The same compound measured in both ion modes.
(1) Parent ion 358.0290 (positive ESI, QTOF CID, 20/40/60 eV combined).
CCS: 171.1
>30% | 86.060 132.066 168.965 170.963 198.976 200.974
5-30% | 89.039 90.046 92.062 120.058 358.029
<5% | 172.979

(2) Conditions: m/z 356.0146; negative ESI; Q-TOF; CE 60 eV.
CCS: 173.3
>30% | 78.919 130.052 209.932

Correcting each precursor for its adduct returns 357.0217 from 358.0290 as [M+H]+; 357.0219 from 356.0146 as [M-H]-.
Q: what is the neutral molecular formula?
C14H16BrNO5
Fragmentation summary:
from the [M+H]+ precursor, 198.976 C8H8BrO+; 168.965 C7H6Br+; 132.066 C5H10NO3+; 90.046 C7H6+; 86.060 C4H8NO+
What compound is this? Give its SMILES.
COc1ccc(Br)cc1CC(=O)N1CCOCC1C(=O)O
